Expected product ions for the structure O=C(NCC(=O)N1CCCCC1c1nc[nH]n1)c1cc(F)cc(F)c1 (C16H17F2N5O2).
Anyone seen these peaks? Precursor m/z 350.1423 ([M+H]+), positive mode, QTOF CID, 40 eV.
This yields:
70.0403 94 C2H4N3+
84.0812 750 C5H10N+
113.0203 35 C6H3F2+
136.0876 57
141.0155 999 C7H3F2O+
153.1142 453
170.0416 57 C8H6F2NO+
193.1093 35
Ion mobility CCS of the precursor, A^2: 180.8
